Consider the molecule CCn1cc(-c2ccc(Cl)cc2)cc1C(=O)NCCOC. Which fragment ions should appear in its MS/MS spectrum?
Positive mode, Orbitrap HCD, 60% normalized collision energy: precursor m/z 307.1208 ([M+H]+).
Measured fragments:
(232.0525,999) C13H11ClNO+|(214.0419,109) C13H9ClN+|(204.0574,531) C12H11ClN+|(204.0213,248) C11H7ClNO+|(197.0835,105)|(182.0600,143) C12H8NO+|(177.0466,159)|(176.0262,330) C10H7ClN+|(169.0886,707) C12H11N+|(168.0808,270) C12H10N+|(149.0152,203)|(142.0777,233)
